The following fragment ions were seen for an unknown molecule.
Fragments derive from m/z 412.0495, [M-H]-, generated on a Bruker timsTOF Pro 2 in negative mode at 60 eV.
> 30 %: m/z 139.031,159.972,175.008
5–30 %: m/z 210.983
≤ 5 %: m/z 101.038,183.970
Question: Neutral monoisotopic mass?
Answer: 413.0559
Question: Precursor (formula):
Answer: C18H12Cl2N7O-
Question: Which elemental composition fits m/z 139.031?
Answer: C9H3N2-
Question: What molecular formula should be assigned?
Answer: C18H13Cl2N7O
Question: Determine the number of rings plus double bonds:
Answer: 15
Question: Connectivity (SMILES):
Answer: O=C(NC(c1ccccc1)c1nn[nH]n1)c1ccn(-c2ccc(Cl)cc2Cl)n1
Question: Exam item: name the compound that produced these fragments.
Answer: rel-1-(2,4-dichlorophenyl)-N-[(R)-phenyl(1H-1,2,3,4-tetrazol-5-yl)methyl]-1H-pyrazole-3-carboxamide
